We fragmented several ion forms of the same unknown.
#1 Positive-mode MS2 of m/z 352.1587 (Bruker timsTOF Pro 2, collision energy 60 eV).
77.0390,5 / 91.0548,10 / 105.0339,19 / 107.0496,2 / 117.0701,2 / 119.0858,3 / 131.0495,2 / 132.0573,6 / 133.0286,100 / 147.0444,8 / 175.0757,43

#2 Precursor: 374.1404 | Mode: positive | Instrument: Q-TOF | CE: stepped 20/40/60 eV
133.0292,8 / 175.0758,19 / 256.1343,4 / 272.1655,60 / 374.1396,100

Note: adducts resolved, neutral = 351.1514 from 352.1587 as [M+H]+, 351.1512 from 374.1404 as [M+Na]+.
- what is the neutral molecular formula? C18H25NO4S
- Determine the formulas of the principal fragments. from the [M+Na]+ precursor, 272.1655 C17H22NO2+; 175.0758 C11H11O2+
- Compound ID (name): 1-(3,3-dimethyl-2,3-dihydro-1-benzofuran-7-carbonyl)-2-(methanesulfonylmethyl)piperidine
- SMILES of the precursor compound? CC1(C)COc2c(C(=O)N3CCCCC3CS(C)(=O)=O)cccc21
